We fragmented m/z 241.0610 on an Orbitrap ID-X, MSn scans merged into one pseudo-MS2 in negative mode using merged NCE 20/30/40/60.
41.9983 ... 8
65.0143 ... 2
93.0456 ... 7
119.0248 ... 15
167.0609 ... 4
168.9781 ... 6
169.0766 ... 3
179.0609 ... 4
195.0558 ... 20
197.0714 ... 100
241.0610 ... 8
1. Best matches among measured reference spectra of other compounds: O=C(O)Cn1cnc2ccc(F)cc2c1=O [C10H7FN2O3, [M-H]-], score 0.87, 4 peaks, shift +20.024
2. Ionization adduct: [M-H]-
3. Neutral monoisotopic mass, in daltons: 242.0691
4. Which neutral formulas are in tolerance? C9H14F3O2P (-0.3 ppm), C7H11N6O2P (+0.7 ppm), C13H10N2O3 (-3.6 ppm), C6H15FN4OS2 (+4.7 ppm); 11 CHNOPSFCl formulas within 5 ppm
5. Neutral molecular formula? C13H10N2O3
6. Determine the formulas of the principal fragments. 197.0714 C12H9N2O-, 195.0558 C12H7N2O-, 179.0609 C12H7N2-, 167.0609 C11H7N2-, 119.0248 C6H3N2O-, 93.0456 C5H5N2-, 41.9983 CNO-
7. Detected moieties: carboxylic acid; amide; benzene ring; pyridine
8. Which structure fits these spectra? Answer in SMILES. O=C(Nc1cnccc1C(=O)O)c1ccccc1
